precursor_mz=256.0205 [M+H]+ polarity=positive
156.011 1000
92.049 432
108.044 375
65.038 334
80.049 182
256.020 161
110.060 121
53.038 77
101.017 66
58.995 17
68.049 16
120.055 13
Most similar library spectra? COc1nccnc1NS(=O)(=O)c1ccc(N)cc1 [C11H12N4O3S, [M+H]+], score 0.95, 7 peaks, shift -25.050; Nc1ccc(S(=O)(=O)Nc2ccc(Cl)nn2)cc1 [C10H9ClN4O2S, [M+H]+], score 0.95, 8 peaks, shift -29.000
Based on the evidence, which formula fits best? C9H9N3O2S2
Q: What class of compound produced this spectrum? Benzenoids > Benzene and substituted derivatives > Benzenesulfonamides
Identify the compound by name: sulfathiazole
Report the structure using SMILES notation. Nc1ccc(S(=O)(=O)Nc2nccs2)cc1
MS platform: Orbitrap ID-X, MSn scans merged into one pseudo-MS2
Which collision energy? stepped or merged NCE 20/30/40/60
